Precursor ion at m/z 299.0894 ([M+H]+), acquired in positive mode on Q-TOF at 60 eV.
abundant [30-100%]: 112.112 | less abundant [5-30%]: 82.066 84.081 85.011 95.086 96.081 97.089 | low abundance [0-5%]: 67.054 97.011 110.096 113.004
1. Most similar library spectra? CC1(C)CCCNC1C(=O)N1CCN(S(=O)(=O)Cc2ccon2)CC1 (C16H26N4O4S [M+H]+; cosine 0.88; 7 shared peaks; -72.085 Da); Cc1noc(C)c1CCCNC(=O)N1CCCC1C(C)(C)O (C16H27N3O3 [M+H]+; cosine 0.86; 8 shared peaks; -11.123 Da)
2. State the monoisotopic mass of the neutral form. 298.0810
3. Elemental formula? C13H18N2O2S2
4. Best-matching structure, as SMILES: O=S(=O)(c1cc(C)cs1)N1CCCC(C)(C)C1C#N
